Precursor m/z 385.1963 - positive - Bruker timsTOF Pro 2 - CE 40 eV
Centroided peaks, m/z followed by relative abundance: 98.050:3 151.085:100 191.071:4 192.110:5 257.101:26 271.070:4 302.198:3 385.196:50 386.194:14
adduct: [M+Na]+
formula: C17H26N6O3
smiles: CN1CCC(N(C)C(=O)NC2CCCN(c3nccn(C)c3=O)C2)C1=O
